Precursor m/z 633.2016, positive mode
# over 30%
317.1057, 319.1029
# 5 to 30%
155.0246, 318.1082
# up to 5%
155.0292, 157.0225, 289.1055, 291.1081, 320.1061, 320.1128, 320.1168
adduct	[2M+H]+
formula	C17H17ClN2O2
precursor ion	C34H35Cl2N4O4+
fragments	317.1057 C17H18ClN2O2+
smiles	COc1cc(CNc2ccc3c(c2)CCNC3=O)ccc1Cl
instrument	Bruker timsTOF Pro 2
collision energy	stepped 20/40/60 eV
ccs	244.0
